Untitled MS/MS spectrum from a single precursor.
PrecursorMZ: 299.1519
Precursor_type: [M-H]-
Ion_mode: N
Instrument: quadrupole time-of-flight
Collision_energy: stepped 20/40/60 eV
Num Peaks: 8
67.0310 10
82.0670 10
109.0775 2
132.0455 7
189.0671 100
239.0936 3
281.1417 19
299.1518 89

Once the [M-H]- adduct is accounted for, M = 299.1519 + 1.0073 = 300.1592 Da.
Tolerance 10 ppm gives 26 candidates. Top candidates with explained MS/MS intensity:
C16H20N4O2 +1.8 ppm, 100%
C11H20F4N4O +6.2 ppm, 95%
C9H17FN10O +7.0 ppm, 100%
Tied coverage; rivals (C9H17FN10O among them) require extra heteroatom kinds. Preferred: C16H20N4O2, +1.8 ppm, RDBE 9.
Main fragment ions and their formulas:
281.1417 C16H17N4O-, loss of water (H2O)
189.0671 C10H9N2O2-, loss of C6H10N2
132.0455 C8H6NO-, loss of C8H13N3O
67.0310 C3H3N2-, loss of C13H16N2O2
The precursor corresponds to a C16H20N4O2 species with structure CCCn1nccc1C(=O)Nc1ccc(C)cc1C(=O)NC.
